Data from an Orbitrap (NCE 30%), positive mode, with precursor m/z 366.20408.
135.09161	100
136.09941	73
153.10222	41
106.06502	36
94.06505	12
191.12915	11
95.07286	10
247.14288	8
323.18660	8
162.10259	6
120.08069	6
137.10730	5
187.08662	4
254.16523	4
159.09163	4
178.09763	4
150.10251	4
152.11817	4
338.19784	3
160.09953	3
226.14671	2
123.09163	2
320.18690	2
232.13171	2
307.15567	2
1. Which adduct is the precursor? [M+H]+
2. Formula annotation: C19H23N7O
3. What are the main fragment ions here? 162.10259 C9H12N3+, 136.09941 C8H12N2+, 135.09161 C8H11N2+, 106.06502 C7H8N+, 94.06505 C6H8N+
4. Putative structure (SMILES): Cc1nnnn1C(Cc1ccccc1)C(=O)NCc1cccc(N(C)C)n1
